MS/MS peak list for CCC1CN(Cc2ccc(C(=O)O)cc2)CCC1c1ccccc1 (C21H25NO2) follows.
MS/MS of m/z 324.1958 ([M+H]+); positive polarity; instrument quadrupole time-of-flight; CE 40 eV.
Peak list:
135.045 : 100, 107.050 : 46, 188.144 : 8, 91.055 : 8, 96.082 : 4, 324.197 : 3, 77.040 : 3, 117.071 : 3
Collision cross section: 185.6
